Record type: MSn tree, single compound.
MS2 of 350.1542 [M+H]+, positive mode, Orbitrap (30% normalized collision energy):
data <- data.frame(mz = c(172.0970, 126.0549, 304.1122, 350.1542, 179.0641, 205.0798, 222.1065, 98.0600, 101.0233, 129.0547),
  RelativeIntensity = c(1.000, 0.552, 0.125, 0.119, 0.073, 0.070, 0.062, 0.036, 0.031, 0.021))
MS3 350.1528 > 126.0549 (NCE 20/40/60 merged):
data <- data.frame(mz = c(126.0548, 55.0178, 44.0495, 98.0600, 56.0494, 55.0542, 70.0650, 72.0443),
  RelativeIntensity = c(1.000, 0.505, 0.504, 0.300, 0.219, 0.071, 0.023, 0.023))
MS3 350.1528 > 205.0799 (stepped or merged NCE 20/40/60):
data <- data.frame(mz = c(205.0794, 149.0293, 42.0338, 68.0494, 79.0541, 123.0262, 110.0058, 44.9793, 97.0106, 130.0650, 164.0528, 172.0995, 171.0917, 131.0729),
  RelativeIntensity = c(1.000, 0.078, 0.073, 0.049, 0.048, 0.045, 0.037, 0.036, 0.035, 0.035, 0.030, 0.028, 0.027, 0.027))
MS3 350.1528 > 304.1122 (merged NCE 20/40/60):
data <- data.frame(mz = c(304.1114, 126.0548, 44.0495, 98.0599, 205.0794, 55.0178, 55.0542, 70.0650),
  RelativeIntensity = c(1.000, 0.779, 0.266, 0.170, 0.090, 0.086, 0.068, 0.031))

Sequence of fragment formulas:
C17H24N3O3S+ -(C11H16N2OS)-> C6H8NO2+
C17H24N3O3S+ -(C6H11NO3)-> C11H13N2S+
C17H24N3O3S+ -(C2H6O)-> C15H18N3O2S+
formula: C17H23N3O3S
smiles: CCOC(=O)CCC(=O)NCCn1nc(C)c(-c2ccsc2)c1C
